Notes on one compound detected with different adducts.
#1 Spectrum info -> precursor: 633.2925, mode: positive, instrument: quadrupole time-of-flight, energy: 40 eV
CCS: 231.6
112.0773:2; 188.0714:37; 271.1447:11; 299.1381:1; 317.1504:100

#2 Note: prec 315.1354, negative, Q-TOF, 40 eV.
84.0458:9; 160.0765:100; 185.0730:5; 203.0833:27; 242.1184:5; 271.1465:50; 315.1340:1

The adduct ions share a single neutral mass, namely 316.1426 from 633.2925 as [2M+H]+; 316.1427 from 315.1354 as [M-H]-.
Which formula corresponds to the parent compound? C17H20N2O4. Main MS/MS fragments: from the [2M+H]+ precursor, 317.1504 C17H21N2O4+, 271.1447 C16H19N2O2+, 188.0714 C11H10NO2+. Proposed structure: CC1(C(=O)O)CCN(C(=O)c2cccc(N3CCCC3=O)c2)C1.
